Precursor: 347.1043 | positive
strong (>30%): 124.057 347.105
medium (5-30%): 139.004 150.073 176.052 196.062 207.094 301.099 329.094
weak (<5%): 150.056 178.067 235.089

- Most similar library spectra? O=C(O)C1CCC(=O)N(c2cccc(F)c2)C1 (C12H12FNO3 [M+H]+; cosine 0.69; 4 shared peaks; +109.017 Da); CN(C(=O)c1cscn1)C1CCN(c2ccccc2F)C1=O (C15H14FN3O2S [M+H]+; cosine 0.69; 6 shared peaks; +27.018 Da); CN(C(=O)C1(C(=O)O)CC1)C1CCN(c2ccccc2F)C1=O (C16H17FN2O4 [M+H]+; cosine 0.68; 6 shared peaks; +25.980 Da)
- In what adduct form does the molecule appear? [M+H]+
- Which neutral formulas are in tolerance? C17H15FN2O5 (+1.5 ppm), C14H20Cl2N4O2 (+2.0 ppm), C18H11FN6O (-2.4 ppm), C10H18N8O2S2 (-6.9 ppm), C15H15ClN6O2 (+7.3 ppm); 102 CHNOPSFCl formulas within 10 ppm
- What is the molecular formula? C17H15FN2O5
- Any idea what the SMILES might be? CN(C(=O)c1ccc(C(=O)O)o1)C1CCN(c2ccccc2F)C1=O
- Which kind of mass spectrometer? Bruker timsTOF Pro 2
- Energy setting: 20 eV
- CCS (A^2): 178.9
